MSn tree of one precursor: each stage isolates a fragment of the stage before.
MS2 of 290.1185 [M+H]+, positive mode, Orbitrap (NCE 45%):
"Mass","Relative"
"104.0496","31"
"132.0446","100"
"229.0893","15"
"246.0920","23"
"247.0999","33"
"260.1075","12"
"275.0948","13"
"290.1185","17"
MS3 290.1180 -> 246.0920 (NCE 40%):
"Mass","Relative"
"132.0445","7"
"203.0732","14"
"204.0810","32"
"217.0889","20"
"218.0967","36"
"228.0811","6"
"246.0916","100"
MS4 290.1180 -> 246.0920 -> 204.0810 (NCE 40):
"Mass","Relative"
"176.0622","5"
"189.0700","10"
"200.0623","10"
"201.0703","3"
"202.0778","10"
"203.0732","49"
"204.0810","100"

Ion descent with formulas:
C19H16NO2+ -(C2H4O)-> C17H12NO+ -(C2H2O)-> C15H10N+
1. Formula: C19H15NO2
2. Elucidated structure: COc1ccc2cc(C(=O)C=Cc3cccnc3)ccc2c1
